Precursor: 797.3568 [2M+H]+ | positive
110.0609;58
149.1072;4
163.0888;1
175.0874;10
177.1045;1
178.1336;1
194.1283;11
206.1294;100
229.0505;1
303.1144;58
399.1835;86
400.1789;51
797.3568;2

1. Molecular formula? C21H23FN4O3
2. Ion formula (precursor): C42H47F2N8O6+
3. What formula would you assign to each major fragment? 303.1144 C16H16FN2O3+, 194.1283 C10H16N3O+, 149.1072 C9H13N2+
4. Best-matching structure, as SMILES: Cc1ccc(F)c2oc(C(=O)NCC3CC(=O)N(C)C3c3cnn(C)c3C)cc12
5. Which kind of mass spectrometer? Bruker timsTOF Pro 2
6. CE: stepped 20/40/60 eV
7. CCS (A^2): 282.1
